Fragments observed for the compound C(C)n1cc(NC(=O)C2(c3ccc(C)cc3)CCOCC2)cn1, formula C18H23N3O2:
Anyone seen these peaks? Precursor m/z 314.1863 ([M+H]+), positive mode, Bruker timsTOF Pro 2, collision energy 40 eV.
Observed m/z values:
105.070   75 <C8H9+>
117.070   100 <C9H9+>
119.086   69 <C9H11+>
131.086   47 <C10H11+>
142.078   25 <C11H10+>
145.102   98 <C11H13+>
157.102   24 <C12H13+>
175.112   16 <C12H15O+>
Collision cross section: 183.4
